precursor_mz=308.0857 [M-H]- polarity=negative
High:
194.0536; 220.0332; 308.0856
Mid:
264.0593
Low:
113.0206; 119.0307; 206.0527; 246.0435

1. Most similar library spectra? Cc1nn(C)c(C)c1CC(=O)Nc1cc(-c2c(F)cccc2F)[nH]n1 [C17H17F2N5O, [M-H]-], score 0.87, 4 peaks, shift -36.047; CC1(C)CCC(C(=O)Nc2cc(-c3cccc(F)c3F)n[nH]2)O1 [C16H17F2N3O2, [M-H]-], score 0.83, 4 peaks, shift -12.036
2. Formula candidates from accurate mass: C16H17ClFNO2 (-0.7 ppm), C14H13F2N3O3 (+1.5 ppm), C8H16ClN7O4 (-7.3 ppm); 48 CHNOPSFCl formulas within 10 ppm
3. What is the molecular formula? C14H13F2N3O3
4. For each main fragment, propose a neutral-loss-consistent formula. 264.0593 C12H8F2N3O2-; 220.0332 C10H4F2N3O-; 194.0536 C9H6F2N3-
5. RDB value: 9
6. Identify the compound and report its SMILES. O=C(Nc1cc(-c2c(F)cccc2F)[nH]n1)C1COCCO1
7. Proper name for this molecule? N-[5-(2,6-difluorophenyl)-1H-pyrazol-3-yl]-1,4-dioxane-2-carboxamide
8. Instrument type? Bruker timsTOF Pro 2
9. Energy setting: stepped 20/40/60 eV
10. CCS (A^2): 172.5
